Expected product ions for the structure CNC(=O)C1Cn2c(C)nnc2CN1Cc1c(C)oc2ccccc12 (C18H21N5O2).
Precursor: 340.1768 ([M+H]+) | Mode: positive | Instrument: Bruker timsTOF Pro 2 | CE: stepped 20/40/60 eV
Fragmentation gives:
peak_mz = [84.057, 91.055, 96.056, 110.072, 115.055, 117.070, 137.083, 145.065, 165.078, 194.104, 195.112, 340.178]
ab = [3, 5, 7, 5, 12, 5, 43, 67, 3, 11, 17, 100]
